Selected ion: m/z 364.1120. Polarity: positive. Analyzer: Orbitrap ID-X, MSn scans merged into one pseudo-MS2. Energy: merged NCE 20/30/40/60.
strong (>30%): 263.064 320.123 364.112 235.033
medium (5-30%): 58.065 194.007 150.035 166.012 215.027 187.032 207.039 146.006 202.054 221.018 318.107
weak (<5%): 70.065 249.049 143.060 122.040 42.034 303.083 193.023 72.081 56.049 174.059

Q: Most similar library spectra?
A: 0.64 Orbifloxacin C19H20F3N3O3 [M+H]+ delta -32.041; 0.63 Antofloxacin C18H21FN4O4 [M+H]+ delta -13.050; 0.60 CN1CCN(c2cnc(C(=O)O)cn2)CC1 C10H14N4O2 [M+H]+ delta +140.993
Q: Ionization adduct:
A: [M+H]+
Q: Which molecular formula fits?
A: C17H18FN3O3S
Q: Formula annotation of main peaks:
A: 320.123 C16H19FN3OS+; 263.064 C13H12FN2OS+; 235.033 C11H8FN2OS+
Q: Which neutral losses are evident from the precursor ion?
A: CO2 (carbon dioxide) to 320.123
Q: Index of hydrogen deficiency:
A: 10
Q: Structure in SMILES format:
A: C1CSc2c(N3CCN(C)CC3)c(F)cc3c(=O)c(C(=O)O)cn1c23
Q: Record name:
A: Rufloxacin
